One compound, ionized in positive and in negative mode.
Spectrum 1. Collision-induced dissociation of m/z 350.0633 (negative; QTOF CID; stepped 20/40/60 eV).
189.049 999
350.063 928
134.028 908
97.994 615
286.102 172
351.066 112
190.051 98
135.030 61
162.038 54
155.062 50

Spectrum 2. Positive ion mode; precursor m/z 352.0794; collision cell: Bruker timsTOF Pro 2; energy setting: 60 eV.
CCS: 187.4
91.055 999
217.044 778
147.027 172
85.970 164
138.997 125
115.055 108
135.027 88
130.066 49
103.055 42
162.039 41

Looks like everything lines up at 351.0706 from 350.0633 as [M-H]-; 351.0721 from 352.0794 as [M+H]+ neutral.
Formula:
C15H17N3O3S2
Q: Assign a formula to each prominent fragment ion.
from the [M-H]- precursor, 286.102 C15H16N3OS-, 189.049 C10H9N2S-, 134.028 C4H8NO2S-
Identity:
N-(5-benzyl-1,3-thiazol-2-yl)-1,1-dioxo-1lambda6-thiomorpholine-4-carboxamide
Write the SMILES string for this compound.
O=C(Nc1ncc(Cc2ccccc2)s1)N1CCS(=O)(=O)CC1
